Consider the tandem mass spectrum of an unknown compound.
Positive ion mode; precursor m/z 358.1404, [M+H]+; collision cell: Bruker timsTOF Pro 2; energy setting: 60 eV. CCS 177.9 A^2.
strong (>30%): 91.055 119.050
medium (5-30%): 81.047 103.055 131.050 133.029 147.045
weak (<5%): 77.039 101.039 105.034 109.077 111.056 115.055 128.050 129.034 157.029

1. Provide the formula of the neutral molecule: C18H19N3O5
2. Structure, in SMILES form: CCc1noc(COC2CN(C(=O)C3Cc4ccccc4C(=O)O3)C2)n1
